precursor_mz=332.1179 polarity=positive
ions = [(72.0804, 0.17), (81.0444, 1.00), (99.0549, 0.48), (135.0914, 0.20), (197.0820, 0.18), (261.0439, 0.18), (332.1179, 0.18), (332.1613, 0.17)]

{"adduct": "[M+H-H2O]+", "formula": "C15H19N5O3S", "fragments": "261.0439 C11H9N4O2S+; 197.0820 C11H9N4+; 81.0444 C4H5N2+; 72.0804 C4H10N+", "smiles": "CC(C)(O)CNS(=O)(=O)c1ccc(C#N)cc1NCc1ccn[nH]1", "instrument": "Orbitrap ID-X", "collision_energy": "NCE 20/30/60 merged"}
